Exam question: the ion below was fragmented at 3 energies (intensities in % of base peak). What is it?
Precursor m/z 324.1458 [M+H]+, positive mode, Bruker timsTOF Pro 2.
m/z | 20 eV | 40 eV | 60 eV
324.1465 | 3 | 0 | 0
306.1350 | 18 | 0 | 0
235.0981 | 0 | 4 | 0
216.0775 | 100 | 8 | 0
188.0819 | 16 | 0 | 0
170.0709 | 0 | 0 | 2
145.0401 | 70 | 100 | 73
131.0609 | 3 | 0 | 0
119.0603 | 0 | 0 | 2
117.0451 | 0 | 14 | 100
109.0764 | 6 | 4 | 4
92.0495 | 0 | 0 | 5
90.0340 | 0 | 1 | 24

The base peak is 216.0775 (C11H10N3O2+) when the collision energy is low and 117.0451 (C7H5N2+) when it is high.
Which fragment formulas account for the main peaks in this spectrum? 306.1350 C17H16N5O+, 216.0775 C11H10N3O2+, 188.0819 C10H10N3O+, 145.0401 C8H5N2O+, 117.0451 C7H5N2+, 90.0340 C6H4N+. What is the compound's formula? C17H17N5O2. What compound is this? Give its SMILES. Cc1ccc(NC(=O)CN(C)C(=O)c2ccc3[nH]cnc3c2)nc1. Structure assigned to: 2-[1-(1H-1,3-benzodiazol-5-yl)-N-methylformamido]-N-(5-methylpyridin-2-yl)acetamide.
